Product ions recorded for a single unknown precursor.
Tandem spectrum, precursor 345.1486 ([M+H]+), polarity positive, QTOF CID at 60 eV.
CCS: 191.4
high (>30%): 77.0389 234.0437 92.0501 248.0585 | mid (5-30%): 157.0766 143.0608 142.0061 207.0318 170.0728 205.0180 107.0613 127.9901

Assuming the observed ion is [M+H]+, M is 345.1486 - 1.0073 = 344.1413 Da.
Taking C18H21ClN4O from the 71 candidates at 10 ppm (+2.7 ppm error, RDBE 10).
Fragment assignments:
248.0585 C12H11ClN3O+, loss of C6H11N
234.0437 C11H9ClN3O+, loss of C7H13N
207.0318 C10H8ClN2O+, loss of C8H14N2
205.0180 C10H6ClN2O+, loss of C8H16N2
143.0608 C9H7N2+, loss of C9H15ClN2O
92.0501 C6H6N+, loss of C12H16ClN3O
77.0389 C6H5+, loss of C12H17ClN4O; phenyl
Observed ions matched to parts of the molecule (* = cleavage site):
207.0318 *c1cnn(-c2ccccc2)c(=O)c1Cl
205.0180 *c1cnn(-c2ccccc2)c(=O)c1Cl
77.0389 *c1ccccc1
Thus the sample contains 4-chloro-5-[4-(cyclopropylmethyl)piperazin-1-yl]-2-phenyl-2,3-dihydropyridazin-3-one (C18H21ClN4O), drawn as O=c1c(Cl)c(N2CCN(CC3CC3)CC2)cnn1-c1ccccc1.
